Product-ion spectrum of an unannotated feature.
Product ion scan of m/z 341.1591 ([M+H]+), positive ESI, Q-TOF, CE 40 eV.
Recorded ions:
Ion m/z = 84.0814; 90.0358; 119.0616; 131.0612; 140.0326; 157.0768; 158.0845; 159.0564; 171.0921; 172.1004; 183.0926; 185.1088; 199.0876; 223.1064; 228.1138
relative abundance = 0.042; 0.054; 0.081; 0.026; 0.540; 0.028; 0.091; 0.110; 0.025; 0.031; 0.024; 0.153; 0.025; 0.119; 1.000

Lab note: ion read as [M+H]+, so M = 341.1591 - 1.0073 = 340.1518 Da.
My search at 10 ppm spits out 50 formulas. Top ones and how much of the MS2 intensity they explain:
C11H17FN10O2 -0.5 ppm, 100%
C12H21N8O2P -2.0 ppm, 100%
C16H19F3N4O +2.1 ppm, 100%
C14H16N10O +2.8 ppm, 100%
C18H20N4O3 -5.0 ppm, 100%
Coverage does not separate C16H19F3N4O from C14H16N10O; the formula is C16H19F3N4O (+2.1 ppm, RDBE 8).
So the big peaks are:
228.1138 C13H14N3O+, loss of C3H6F3N
223.1064 C9H14F3N2O+, loss of C7H6N2
185.1088 C9H14FN2O+, loss of C7H6F2N2
158.0845 C7H11FN2O+, loss of C9H9F2N2
140.0326 C4H5F3NO+, loss of C12H15N3
Assign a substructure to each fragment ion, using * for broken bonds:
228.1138 *C(=O)N1CCCCC1c1nc2ccccc2[nH]1
223.1064 *C1CCCCN1C(=O)N(C)CC(F)(F)F
140.0326 *C(=O)N(C)CC(F)(F)F
Spectrum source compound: O=C(N(C)CC(F)(F)F)N1CCCCC1c1nc2ccccc2[nH]1, C16H19F3N4O.
